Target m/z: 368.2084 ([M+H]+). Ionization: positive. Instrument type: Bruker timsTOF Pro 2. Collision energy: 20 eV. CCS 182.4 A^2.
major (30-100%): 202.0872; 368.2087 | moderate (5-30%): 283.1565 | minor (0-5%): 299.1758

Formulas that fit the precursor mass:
C20H25N5O2 (+0.8 ppm), C14H31Cl2N7 (-1.8 ppm), C16H33NO6S (-4.7 ppm), C12H30ClN9S (-6.0 ppm), C17H29N5O2S (-8.4 ppm); 34 CHNOPSFCl formulas within 10 ppm
Composition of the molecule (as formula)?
C20H25N5O2
What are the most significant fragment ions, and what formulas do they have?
283.1565 C16H19N4O+, 202.0872 C12H12NO2+
Seeing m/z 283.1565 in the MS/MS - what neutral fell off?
C4H7NO
2D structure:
O=C1CCCN1Cc1ccc(C(=O)N2CCC(Cn3cncn3)CC2)cc1
What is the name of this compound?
1-[(4-{4-[(1H-1,2,4-triazol-1-yl)methyl]piperidine-1-carbonyl}phenyl)methyl]pyrrolidin-2-one
